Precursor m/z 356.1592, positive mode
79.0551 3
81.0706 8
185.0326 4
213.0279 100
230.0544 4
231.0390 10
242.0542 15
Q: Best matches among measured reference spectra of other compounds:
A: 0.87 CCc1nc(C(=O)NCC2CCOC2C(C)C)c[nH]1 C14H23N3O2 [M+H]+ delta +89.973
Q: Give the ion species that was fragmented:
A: [M+H]+
Q: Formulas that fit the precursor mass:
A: C16H25ClF3NO2 (-1.9 ppm), C12H26N3O7P (+3.1 ppm), C17H20F3N3O2 (+3.3 ppm), C19H21N3O4 (-3.6 ppm); 56 CHNOPSFCl formulas within 10 ppm
Q: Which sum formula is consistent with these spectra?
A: C17H20F3N3O2
Q: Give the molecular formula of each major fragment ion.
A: 242.0542 C10H7F3N3O+, 213.0279 C9H4F3N2O+, 81.0706 C6H9+
Q: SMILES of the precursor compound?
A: CCOC1(C)CCN(C(=O)c2cccn3cc(C(F)(F)F)nc23)CC1
Q: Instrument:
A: Bruker timsTOF Pro 2
Q: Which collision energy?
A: 40 eV
Q: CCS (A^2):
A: 176.0
